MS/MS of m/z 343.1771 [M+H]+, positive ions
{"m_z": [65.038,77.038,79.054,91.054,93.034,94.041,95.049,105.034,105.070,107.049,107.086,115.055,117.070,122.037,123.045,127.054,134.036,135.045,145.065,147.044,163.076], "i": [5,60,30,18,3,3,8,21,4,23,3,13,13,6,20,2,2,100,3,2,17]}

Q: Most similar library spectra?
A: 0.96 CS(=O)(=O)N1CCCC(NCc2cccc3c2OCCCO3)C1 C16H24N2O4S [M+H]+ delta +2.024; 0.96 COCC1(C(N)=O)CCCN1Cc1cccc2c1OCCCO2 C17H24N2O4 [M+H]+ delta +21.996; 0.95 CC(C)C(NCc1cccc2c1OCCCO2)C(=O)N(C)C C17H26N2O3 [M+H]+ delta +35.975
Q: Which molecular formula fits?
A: C18H22N4O3
Q: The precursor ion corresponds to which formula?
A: C18H23N4O3+
Q: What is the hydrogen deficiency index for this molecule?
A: 10
Q: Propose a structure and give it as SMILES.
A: Cn1cc(N2CCN(Cc3cccc4c3OCCCO4)CC2=O)cn1
Q: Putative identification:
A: 4-[(3,4-dihydro-2H-1,5-benzodioxepin-6-yl)methyl]-1-(1-methyl-1H-pyrazol-4-yl)piperazin-2-one
Q: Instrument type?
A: Bruker timsTOF Pro 2
Q: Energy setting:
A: 60 eV
Q: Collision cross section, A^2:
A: 185.7
